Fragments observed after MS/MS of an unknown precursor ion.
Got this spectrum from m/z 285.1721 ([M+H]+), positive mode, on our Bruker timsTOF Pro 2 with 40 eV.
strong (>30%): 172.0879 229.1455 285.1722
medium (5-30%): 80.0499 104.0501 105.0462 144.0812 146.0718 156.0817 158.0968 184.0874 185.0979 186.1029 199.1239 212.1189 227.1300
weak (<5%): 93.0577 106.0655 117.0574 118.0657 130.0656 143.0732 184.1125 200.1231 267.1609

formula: C16H20N4O
smiles: [nH]1nc(C2CCN(C(=O)CC)CC2)cc1-c1ccncc1
